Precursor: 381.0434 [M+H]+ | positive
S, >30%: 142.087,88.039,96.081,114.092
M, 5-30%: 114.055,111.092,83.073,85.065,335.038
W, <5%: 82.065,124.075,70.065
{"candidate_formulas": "C14H18Cl2N2O4S (-0.8 ppm), C21H5F5N2 (-3.1 ppm), C15H6FN8O2P (+6.8 ppm), C16H14FN2O4PS (-9.1 ppm), C11H13ClF4N2O6 (-9.7 ppm); 198 CHNOPSFCl formulas within 10 ppm", "formula": "C14H18Cl2N2O4S", "fragments": "142.087 C7H12NO2+; 114.092 C6H12NO+; 114.055 C5H8NO2+; 96.081 C6H10N+; 88.039 C3H6NO2+", "groups": "carboxylic acid; tertiary amine; sulfonamide; benzene ring; piperidine; aryl chloride", "smiles": "Cc1ccc(Cl)c(S(=O)(=O)NC2CCN(CC(=O)O)CC2)c1Cl", "instrument": "Bruker timsTOF Pro 2", "collision_energy": "40 eV", "ccs": "178.5"}
